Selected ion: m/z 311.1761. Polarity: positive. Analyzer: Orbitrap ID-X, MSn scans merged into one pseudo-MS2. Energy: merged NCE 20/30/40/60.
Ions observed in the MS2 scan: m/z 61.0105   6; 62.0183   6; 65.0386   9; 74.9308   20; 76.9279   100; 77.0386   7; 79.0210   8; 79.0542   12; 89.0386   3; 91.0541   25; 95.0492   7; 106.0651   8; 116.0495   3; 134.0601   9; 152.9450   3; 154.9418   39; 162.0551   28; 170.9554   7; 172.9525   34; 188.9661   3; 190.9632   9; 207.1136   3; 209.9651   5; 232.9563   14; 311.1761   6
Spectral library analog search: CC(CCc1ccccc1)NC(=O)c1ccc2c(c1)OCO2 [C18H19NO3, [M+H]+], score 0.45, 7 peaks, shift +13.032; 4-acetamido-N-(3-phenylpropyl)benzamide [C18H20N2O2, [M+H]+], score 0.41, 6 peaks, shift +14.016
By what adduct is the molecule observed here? [M+H-H2O]+
Neutral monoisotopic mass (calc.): 328.1787
Anyone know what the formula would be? C19H24N2O3
Fragmentation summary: 162.0551 C9H8NO2+, 134.0601 C8H8NO+, 106.0651 C7H8N+, 95.0492 C6H7O+, 91.0541 C7H7+, 79.0542 C6H7+, 77.0386 C6H5+, 65.0386 C5H5+
Marker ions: 91.0541 = benzyl/tropylium, 77.0386 = phenyl
Chemical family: Benzenoids > Benzene and substituted derivatives > Benzoic acids and derivatives
Which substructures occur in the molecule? amide, phenol, alcohol, secondary amine, benzene ring
What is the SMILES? CC(CCc1ccccc1)NCC(O)c1ccc(O)c(C(N)=O)c1
Give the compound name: labetalol
